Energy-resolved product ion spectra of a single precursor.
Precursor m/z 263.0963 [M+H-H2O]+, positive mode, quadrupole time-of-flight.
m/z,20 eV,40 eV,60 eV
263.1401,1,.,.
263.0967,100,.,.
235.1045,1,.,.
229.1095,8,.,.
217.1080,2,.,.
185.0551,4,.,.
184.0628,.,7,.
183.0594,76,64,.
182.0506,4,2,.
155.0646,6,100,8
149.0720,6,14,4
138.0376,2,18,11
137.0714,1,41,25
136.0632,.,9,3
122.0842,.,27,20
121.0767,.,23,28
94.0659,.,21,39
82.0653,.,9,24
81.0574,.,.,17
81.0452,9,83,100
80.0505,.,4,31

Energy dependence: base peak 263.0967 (C12H15N4OS+) at low CE -> 81.0452 (C4H5N2+) at high CE.
{"fragments": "183.0594 C8H11N2OS+, 155.0646 C7H11N2S+, 149.0720 C8H9N2O+, 138.0376 C7H8NS+, 137.0714 C7H9N2O+, 122.0842 C7H10N2+, 121.0767 C7H9N2+, 94.0659 C6H8N+", "formula": "C12H16N4O2S", "smiles": "CC12CCC(=O)N1C(C(=O)NCc1cc[nH]n1)CS2"}
